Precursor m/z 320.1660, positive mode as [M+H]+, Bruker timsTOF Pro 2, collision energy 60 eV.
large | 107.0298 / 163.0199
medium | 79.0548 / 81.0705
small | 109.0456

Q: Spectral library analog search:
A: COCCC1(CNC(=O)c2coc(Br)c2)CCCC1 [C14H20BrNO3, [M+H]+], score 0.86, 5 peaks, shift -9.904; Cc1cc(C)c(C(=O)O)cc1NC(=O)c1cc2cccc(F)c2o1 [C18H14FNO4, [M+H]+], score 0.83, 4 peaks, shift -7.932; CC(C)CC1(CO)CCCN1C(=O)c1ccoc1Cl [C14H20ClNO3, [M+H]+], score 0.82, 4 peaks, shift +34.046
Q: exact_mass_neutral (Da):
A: 319.1584
Q: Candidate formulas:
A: C18H22FNO3 (+1.1 ppm), C16H19F2N5 (-6.7 ppm), C11H25N7S2 (-8.0 ppm); 27 CHNOPSFCl formulas within 10 ppm
Q: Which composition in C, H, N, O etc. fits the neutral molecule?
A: C18H22FNO3
Q: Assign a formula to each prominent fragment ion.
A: 163.0199 C9H4FO2+; 109.0456 C7H6F+; 107.0298 C7H4F+; 81.0705 C6H9+; 79.0548 C6H7+
Q: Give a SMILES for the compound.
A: O=C(NCC1(CCO)CCCCC1)c1cc2cc(F)ccc2o1
Q: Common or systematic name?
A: 5-fluoro-N-{[1-(2-hydroxyethyl)cyclohexyl]methyl}-1-benzofuran-2-carboxamide
